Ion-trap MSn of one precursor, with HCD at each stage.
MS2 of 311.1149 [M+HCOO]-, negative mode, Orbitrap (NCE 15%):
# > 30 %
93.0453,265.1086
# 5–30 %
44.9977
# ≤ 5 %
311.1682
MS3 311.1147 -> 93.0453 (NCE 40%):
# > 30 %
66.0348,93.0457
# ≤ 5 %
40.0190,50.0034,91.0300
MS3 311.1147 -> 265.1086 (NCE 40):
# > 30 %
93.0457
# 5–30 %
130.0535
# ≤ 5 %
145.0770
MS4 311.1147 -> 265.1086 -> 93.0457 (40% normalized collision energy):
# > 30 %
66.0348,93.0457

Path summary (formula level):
C16H15N4O3- -(C11H10N2O3)-> C5H5N2-
C16H15N4O3- -(CH2O2)-> C15H13N4O- -(C10H8N2O)-> C5H5N2-
- Best-fit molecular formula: C15H14N4O
- Molecule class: N-alkylindoles
- Elucidated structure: Cn1ccc2cc(NC(=O)Nc3cccnc3)ccc21
